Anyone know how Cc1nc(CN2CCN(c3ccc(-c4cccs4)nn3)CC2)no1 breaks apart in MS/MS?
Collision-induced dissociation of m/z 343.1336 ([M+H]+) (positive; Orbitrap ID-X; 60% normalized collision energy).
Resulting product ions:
{"productMz": [56.049, 80.049, 82.065, 161.017, 178.043, 202.043, 204.059, 230.075], "RelativeIntensity": [0.08, 0.10, 0.18, 0.10, 0.15, 0.07, 1.00, 0.33], "label": ["C3H6N+", "C5H6N+", "C5H8N+", "C8H5N2S+", "C8H8N3S+", "C10H8N3S+", "C10H10N3S+", "C12H12N3S+"]}
